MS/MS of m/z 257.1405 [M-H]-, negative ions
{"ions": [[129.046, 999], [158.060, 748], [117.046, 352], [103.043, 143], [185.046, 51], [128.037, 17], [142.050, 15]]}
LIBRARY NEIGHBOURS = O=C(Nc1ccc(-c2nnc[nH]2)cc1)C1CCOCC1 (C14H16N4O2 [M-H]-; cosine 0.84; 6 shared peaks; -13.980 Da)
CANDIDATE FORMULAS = C14H26S2 (+0.7 ppm), C14H18N4O (-1.1 ppm), C9H18F4N4 (+3.9 ppm), C14H23FOS (+9.3 ppm), C8H20F2N4O3 (-10.0 ppm); 11 CHNOPSFCl formulas within 10 ppm
FORMULA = C14H18N4O
SMILES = CCC(CC)C(=O)Nc1ccc(-c2nnc[nH]2)cc1
NAME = 2-ethyl-N-[4-(4H-1,2,4-triazol-3-yl)phenyl]butanamide
INSTRUMENT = Bruker timsTOF Pro 2
COLLISION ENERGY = 60 eV
CCS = 168.2
